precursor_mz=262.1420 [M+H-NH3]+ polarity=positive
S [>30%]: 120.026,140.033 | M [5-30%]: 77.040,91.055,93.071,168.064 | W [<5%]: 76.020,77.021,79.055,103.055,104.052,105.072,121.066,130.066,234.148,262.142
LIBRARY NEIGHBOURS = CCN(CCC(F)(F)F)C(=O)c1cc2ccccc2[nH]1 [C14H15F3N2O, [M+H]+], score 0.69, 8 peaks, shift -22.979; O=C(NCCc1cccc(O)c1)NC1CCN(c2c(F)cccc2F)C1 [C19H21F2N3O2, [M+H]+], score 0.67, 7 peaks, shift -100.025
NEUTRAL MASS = 278.1606
FORMULA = C13H21F3N2O
NAME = rac-(1R,5R,6S)-6-amino-N-ethyl-N-(3,3,3-trifluoropropyl)bicyclo[3.2.0]heptane-3-carboxamide
SMILES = CCN(CCC(F)(F)F)C(=O)C1CC2CC(N)C2C1
INSTRUMENT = Bruker timsTOF Pro 2
COLLISION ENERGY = 40 eV
CCS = 160.1
